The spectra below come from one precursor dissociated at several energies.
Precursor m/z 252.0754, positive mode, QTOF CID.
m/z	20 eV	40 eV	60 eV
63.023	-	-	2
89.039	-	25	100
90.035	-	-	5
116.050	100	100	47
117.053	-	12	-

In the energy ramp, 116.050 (C8H6N+) starts as the base peak and 89.039 (C7H5+) ends as it.
1. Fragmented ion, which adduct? [M+H]+
2. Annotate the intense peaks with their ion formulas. 116.050 C8H6N+; 89.039 C7H5+
3. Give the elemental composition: C12H8F3N3
4. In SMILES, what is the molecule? N#Cc1ccc(Cn2ccc(C(F)(F)F)n2)cc1
